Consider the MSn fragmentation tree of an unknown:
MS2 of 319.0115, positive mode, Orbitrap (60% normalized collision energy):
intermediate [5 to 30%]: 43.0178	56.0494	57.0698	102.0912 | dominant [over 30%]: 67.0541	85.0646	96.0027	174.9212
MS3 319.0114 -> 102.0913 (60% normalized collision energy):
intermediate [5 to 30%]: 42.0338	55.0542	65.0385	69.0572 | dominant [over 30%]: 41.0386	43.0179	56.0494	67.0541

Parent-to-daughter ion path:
C11H16BrN2O2S+ -(C6H4BrNOS)-> C5H12NO+
{"adduct": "[M+H]+", "formula": "C11H15BrN2O2S", "smiles": "O=C(NCc1ccc(Br)s1)NCC1CCCO1"}
